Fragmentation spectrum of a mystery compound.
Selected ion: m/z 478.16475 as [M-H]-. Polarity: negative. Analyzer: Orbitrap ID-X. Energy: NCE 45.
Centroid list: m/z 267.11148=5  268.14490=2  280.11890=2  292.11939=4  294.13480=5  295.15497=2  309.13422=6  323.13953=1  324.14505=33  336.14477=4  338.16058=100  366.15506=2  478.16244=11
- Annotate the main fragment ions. 338.16058 C18H20N5O2-; 324.14505 C17H18N5O2-; 309.13422 C17H17N4O2-; 292.11939 C16H14N5O-
- Ion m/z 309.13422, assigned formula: C17H17N4O2-
- So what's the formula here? C25H26ClN5O3
- Calc. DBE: 15
- Does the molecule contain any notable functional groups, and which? alcohol, aniline nitrogen, benzene ring, pyridine, morpholine, imidazole, aryl chloride
- Please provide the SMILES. Cc1cc(N2CCOCC2)cc2[nH]c(-c3c(NCC(O)c4cccc(Cl)c4)cc[nH]c3=O)nc12
